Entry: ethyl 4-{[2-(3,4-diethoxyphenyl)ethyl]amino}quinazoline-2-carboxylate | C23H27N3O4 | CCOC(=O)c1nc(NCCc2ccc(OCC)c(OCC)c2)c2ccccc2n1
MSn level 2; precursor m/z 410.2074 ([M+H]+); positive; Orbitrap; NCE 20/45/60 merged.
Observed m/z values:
Peak m/z	91.054	119.049	137.060	163.075	165.091	191.107	336.170	410.207
Relative intensity	0.20	0.22	0.38	0.20	0.31	0.16	0.51	1.00
ann	C7H7+	C8H7O+	C8H9O2+	C10H11O2+	C10H13O2+	C12H15O2+	C20H22N3O2+	C23H28N3O4+
